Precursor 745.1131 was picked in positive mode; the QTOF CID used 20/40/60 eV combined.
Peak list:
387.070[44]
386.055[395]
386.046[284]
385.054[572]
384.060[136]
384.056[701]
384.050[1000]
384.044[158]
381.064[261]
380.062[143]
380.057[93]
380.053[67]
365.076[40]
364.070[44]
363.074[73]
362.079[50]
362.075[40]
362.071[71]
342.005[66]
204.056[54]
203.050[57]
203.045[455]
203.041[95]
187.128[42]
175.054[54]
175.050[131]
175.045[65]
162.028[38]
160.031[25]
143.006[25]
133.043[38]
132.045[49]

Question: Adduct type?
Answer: [2M+Na]+
Question: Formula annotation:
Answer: C17H13ClFN3O3
Question: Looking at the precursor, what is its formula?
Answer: C34H26Cl2F2N6NaO6+
Question: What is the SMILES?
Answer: Fc1cc(Cl)ccc1CNC(=O)Cn1c(=O)[nH]c(=O)c2ccccc21
Question: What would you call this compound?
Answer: N-[(4-chloro-2-fluorophenyl)methyl]-2-(2,4-dioxo-1,2,3,4-tetrahydroquinazolin-1-yl)acetamide
